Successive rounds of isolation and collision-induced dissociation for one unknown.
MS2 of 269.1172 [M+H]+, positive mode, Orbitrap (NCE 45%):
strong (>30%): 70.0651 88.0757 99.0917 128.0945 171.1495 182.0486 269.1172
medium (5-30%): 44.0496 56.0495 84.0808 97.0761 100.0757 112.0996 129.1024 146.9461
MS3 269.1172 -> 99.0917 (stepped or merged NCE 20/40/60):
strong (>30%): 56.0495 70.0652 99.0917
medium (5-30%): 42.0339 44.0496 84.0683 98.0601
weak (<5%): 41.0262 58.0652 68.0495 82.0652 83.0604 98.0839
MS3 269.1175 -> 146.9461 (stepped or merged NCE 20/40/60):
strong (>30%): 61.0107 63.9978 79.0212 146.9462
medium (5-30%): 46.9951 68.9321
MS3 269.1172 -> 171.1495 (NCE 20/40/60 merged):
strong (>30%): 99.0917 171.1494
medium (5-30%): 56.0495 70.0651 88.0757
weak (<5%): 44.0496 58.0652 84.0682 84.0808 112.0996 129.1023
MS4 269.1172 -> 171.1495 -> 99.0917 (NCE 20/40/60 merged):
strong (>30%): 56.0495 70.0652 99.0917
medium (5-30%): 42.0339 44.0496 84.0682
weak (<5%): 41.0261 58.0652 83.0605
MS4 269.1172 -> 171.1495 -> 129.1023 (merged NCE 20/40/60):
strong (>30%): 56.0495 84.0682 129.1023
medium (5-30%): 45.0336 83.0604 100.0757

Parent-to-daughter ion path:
C9H21N2O5S+ -(C4H10O5S)-> C5H11N2+
C9H21N2O5S+ -(H2O4S)-> C9H19N2O+ -(C4H8O)-> C5H11N2+
C9H21N2O5S+ -(H2O4S)-> C9H19N2O+ -(C3H6)-> C6H13N2O+
Formula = C9H20N2O5S
Class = Organoheterocyclic compounds > Diazinanes > Piperazines
Name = HEPPSO
Smiles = O=S(=O)(O)CC(O)CN1CCN(CCO)CC1
